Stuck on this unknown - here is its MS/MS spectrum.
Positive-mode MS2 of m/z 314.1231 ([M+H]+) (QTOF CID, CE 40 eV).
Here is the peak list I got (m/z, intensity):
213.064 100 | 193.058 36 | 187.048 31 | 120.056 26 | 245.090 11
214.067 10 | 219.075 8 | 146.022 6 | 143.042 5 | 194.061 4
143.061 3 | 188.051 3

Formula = C13H14F3N5O
Smiles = COC1CC(c2ncn[nH]2)N(c2cccc(C(F)(F)F)n2)C1
Name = 2-[(2S,4R)-4-methoxy-2-(1H-1,2,4-triazol-5-yl)pyrrolidin-1-yl]-6-(trifluoromethyl)pyridine
